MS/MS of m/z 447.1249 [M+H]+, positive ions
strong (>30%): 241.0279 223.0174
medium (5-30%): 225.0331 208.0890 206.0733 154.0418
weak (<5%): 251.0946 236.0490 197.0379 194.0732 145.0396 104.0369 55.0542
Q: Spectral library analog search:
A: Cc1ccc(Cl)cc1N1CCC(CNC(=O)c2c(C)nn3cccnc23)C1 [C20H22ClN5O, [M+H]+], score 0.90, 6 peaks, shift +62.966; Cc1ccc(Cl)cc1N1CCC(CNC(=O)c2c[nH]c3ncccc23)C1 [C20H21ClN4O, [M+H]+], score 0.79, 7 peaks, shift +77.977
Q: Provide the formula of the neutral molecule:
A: C21H23ClN4O3S
Q: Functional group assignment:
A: amide, sulfone, aniline nitrogen, benzene ring, pyridine, pyrrolidine, imidazole
Q: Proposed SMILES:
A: c1c(Cl)ccc(C)c1N1CCC(CNC(=O)c2nc(S(C)(=O)=O)n3ccccc23)C1
Q: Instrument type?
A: Orbitrap ID-X
Q: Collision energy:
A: 45% (normalized)
